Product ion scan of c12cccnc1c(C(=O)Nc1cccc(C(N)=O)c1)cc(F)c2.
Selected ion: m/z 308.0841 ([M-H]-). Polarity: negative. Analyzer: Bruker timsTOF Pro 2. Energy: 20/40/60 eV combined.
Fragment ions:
m/z RelativeIntensity
126.035 26.2
146.041 34.2
161.035 100.0
308.084 63.2
